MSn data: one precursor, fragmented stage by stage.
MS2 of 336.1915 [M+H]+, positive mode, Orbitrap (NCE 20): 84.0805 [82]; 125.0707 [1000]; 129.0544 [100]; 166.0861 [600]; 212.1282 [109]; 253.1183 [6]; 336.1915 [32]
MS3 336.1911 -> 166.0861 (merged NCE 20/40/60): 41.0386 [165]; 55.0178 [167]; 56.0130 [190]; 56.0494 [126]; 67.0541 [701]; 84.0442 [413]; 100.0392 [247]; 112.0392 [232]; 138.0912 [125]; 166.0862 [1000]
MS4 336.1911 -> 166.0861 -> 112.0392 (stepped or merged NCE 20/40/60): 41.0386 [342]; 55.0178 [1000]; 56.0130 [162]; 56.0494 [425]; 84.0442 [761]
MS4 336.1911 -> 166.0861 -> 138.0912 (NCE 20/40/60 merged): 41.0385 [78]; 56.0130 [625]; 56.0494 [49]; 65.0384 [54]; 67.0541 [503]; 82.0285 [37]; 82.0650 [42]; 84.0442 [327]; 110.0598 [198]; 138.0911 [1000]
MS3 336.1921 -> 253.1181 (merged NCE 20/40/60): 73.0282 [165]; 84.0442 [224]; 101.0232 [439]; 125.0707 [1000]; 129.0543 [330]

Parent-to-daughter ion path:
C17H26N3O4+ -(C8H14N2O2)-> C9H12NO2+ -(C4H6)-> C5H6NO2+
C17H26N3O4+ -(C8H14N2O2)-> C9H12NO2+ -(CO)-> C8H12NO+
formula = C17H25N3O4
smiles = CCOC(=O)CCC(=O)N1CCC(Oc2cc(C)nc(C)n2)CC1
